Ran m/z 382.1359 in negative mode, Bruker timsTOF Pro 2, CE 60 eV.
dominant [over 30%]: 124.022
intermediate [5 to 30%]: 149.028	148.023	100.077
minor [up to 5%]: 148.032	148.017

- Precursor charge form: [M+Cl]-
- What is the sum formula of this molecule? C18H25N3O2S
- Canonical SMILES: CC(C#N)CSc1ccccc1NC(=O)CCNC(=O)C(C)(C)C
- Identify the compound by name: N-[2-({2-[(2-cyano-2-methylethyl)sulfanyl]phenyl}carbamoyl)ethyl]-2,2-dimethylpropanamide
